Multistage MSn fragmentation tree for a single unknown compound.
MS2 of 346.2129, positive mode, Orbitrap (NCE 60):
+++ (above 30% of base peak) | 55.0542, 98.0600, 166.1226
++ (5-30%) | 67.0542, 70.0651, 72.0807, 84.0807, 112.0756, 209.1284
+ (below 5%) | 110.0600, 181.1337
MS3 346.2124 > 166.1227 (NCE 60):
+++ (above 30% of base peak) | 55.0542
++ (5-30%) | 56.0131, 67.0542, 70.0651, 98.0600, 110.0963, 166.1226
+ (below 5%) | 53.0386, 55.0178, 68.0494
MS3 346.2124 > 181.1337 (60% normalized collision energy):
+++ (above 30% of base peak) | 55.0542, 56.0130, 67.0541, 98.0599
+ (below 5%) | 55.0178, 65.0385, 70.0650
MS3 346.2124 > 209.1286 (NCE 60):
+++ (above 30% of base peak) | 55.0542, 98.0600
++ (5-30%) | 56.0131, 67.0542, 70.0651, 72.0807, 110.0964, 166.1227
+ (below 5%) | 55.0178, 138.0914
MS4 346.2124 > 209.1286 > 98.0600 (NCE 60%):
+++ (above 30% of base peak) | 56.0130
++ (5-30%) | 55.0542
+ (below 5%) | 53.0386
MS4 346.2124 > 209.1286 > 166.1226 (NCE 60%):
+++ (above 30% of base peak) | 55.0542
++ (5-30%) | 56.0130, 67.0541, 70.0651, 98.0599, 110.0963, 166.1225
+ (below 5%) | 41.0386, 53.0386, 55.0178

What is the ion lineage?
C19H28N3O3+ -(C9H12N2O2)-> C10H16NO+
C19H28N3O3+ -(C9H11NO2)-> C10H17N2O+
C19H28N3O3+ -(C8H11NO)-> C11H17N2O2+ -(C6H9NO)-> C5H8NO+
C19H28N3O3+ -(C8H11NO)-> C11H17N2O2+ -(CHNO)-> C10H16NO+
ADDUCT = [M+H]+
FORMULA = C19H27N3O3
SMILES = C1CCN(C(=O)C2CCN(C(=O)NCCc3cccc(O)c3)CC2)C1
